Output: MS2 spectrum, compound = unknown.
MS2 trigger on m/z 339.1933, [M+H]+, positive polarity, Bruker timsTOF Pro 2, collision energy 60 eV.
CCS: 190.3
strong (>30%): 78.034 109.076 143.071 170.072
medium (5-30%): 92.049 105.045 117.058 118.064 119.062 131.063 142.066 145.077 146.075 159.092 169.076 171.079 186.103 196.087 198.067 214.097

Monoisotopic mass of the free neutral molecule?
338.1855
What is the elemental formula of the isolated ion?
C18H23N6O+
Give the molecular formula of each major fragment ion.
170.072 C10H8N3+; 109.076 C6H9N2+; 78.034 C5H4N+
Looking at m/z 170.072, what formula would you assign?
C10H8N3+
Lost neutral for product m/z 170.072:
C8H15N3O
Q: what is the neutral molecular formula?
C18H22N6O
What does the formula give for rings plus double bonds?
11
What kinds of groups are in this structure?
amide, pyridine, imidazole, pyrazole
SMILES:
Cc1nc(CNC(=O)c2cnn(-c3ccccn3)c2C(C)C)[nH]c1C
